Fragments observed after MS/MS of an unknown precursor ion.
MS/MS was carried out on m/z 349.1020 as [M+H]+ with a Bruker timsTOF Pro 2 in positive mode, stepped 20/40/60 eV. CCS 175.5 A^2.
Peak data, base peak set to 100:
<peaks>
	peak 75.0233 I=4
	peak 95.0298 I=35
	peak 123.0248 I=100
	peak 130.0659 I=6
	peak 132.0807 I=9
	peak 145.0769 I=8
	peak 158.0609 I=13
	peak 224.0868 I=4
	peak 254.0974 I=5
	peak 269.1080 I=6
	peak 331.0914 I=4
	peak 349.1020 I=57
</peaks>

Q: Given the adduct [M+H]+, what is the neutral mass? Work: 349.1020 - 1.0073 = 348.0947 Da.
Formula: C17H17FN2O3S, +1.0 ppm, RDBE 10 (one of 108 candidates at 10 ppm).
The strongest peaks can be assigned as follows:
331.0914 C17H16FN2O2S+, loss of water (H2O)
269.1080 C16H14FN2O+, loss of CH4O2S
254.0974 C16H13FNO+, loss of CH5NO2S
224.0868 C15H11FN+, loss of C2H7NO3S
132.0807 C9H10N+, loss of C8H8FNO3S
123.0248 C7H4FO+, loss of C10H14N2O2S
95.0298 C6H4F+, loss of C11H14N2O3S
Best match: c1cc(C(=O)Nc2cccc3c2CCN(S(C)(=O)=O)C3)ccc1F [C17H17FN2O3S]
